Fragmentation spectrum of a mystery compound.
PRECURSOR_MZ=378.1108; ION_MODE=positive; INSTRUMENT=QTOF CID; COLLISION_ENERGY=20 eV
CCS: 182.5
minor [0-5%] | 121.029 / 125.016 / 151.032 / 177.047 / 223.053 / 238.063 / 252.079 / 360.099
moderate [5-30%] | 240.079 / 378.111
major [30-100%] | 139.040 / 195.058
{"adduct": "[M+H]+", "neutral_mass": "377.1030", "precursor_ion": "C19H21ClNO5+", "fragments": "240.079 C12H15ClNO2+; 195.058 C11H12ClO+; 139.040 C7H7O3+", "diagnostic_ions": "125.016 = chlorobenzyl", "formula": "C19H20ClNO5", "rdbe": "10", "groups": "carboxylic acid, amide, benzene ring, furan, aryl chloride", "smiles": "Cc1oc(CNC(=O)C2(c3ccccc3Cl)CCOCC2)cc1C(=O)O", "name": "5-({[4-(2-chlorophenyl)oxan-4-yl]formamido}methyl)-2-methylfuran-3-carboxylic acid"}
